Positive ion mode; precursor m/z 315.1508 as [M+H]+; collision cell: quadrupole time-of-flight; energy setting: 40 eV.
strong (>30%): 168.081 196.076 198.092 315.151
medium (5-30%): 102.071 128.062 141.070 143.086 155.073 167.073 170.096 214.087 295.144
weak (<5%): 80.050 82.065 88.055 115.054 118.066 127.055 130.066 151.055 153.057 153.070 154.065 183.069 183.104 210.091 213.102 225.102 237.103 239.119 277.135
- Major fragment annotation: 198.092 C13H12NO+, 196.076 C13H10NO+, 170.096 C12H12N+, 168.081 C12H10N+, 167.073 C12H9N+
- What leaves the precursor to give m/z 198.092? C5H8FNO
- Determine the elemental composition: C18H19FN2O2
- Assigned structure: Cc1cccc(-c2cncc(C(=O)N3CC(F)CC3CO)c2)c1
- Any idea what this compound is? [(2S,4S)-4-fluoro-1-[5-(3-methylphenyl)pyridine-3-carbonyl]pyrrolidin-2-yl]methanol
